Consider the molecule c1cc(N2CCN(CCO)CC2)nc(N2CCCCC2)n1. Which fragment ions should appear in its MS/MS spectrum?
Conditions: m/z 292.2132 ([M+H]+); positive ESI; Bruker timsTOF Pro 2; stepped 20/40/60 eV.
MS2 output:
70.065 25
88.076 41
122.071 33
137.083 23
149.083 49
162.103 54
175.098 27
191.130 46
203.130 45
205.146 469
231.161 48
292.214 999
CCS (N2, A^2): 175.1
